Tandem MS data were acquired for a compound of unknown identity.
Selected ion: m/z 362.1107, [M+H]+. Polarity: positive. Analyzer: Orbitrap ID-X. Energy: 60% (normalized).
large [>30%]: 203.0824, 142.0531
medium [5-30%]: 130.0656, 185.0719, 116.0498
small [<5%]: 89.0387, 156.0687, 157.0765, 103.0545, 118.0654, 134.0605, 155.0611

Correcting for [M+H]+, the parent compound comes out at 362.1107 - 1.0073 = 361.1034 Da.
Taking C18H14F3N3O2 from the 50 candidates at 5 ppm (-1.1 ppm error, RDBE 12).
Going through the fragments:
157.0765 C10H9N2+, loss of C8H6F3NO2
156.0687 C10H8N2+, loss of C8H7F3NO2
142.0531 C9H6N2+, loss of C9H9F3NO2
The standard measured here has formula C18H14F3N3O2 and structure Cc1cc(C(=O)Nc2ccc(OC(F)F)c(F)c2)nn1-c1ccccc1.
Isomeric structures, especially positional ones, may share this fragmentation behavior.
